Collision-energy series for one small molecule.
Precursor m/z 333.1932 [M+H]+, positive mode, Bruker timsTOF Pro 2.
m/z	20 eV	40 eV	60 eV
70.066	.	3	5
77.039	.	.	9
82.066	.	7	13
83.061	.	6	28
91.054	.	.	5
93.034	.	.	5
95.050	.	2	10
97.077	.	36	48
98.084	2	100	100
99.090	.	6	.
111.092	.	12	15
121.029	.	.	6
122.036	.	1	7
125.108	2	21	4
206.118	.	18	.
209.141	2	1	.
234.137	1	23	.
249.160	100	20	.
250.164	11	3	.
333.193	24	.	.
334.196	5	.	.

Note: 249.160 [C14H21N2O2+] is the top peak at low CE, replaced by 98.084 [C5H10N2+] once the energy is high.
{"fragments": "249.160 C14H21N2O2+; 234.137 C13H18N2O2+; 206.118 C12H16NO2+; 125.108 C7H13N2+; 111.092 C6H11N2+; 98.084 C5H10N2+; 97.077 C5H9N2+; 95.050 C6H7O+", "formula": "C17H24N4O3", "smiles": "COc1ccccc1OCCN1CCN(C)C(c2nc(C)no2)C1"}
